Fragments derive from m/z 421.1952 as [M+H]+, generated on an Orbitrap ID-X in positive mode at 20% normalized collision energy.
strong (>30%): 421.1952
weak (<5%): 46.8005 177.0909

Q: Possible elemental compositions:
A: C20H31F2O5P (+0.5 ppm), C20H23F3N6O (-1.5 ppm), C15H29FN8OS2 (-2.5 ppm); 69 CHNOPSFCl formulas within 5 ppm
Q: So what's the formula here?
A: C20H23F3N6O
Q: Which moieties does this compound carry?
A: tertiary amine, benzene ring, pyrrolidine, imidazole, trifluoromethyl
Q: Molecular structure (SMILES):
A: CC(C)n1c(N2CC3CN(Cc4nnc(C(F)(F)F)o4)CC3C2)nc2ccccc21
